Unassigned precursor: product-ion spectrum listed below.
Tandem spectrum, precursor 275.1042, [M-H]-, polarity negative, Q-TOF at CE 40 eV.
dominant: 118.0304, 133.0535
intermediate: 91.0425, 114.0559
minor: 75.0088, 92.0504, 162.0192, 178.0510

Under [M-H]-, neutral M equals 275.1042 + 1.0073 = 276.1115 Da.
Against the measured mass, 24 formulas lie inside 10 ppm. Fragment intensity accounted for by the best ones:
C14H16N2O4 +1.7 ppm, 100%
C12H18F2N2OS +2.5 ppm, 92%
C15H12N6 -3.1 ppm, 89%
C8H17N6O3P +5.4 ppm, 99%
C12H13FN6O -7.3 ppm, 95%
Of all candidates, C14H16N2O4 explains the product ions best (+1.7 ppm, RDBE 8).
Product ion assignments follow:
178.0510 C9H8NO3-, loss of C5H7NO
133.0535 C8H7NO-, loss of C6H8NO3
118.0304 C7H4NO-, loss of C7H11NO3
114.0559 C5H8NO2-, loss of C9H7NO2
92.0504 C6H6N-, loss of C8H9NO4
91.0425 C6H5N-, loss of C8H10NO4
Parts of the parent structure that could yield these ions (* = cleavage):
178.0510 *OC(=O)c1ccc(NC(C)=O)cc1
133.0535 *c1ccc(NC(C)=O)cc1
114.0559 *OCC(=O)NC1CC1
92.0504 *Nc1ccc(*)cc1
Taken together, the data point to CC(=O)Nc1ccc(C(=O)OCC(=O)NC2CC2)cc1 (C14H16N2O4).
